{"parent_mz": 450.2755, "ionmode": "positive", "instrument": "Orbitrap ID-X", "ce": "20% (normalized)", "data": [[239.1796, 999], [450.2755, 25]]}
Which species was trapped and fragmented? [M+H]+. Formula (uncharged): C27H35N3O3. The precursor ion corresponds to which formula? C27H36N3O3+. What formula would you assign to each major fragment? 239.1796 C18H23+. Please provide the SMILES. Cc1ccc(C23CC4CC(CC(C(=O)N5CCC6(CC5)NC(=O)N(C)C6=O)(C4)C2)C3)cc1C.
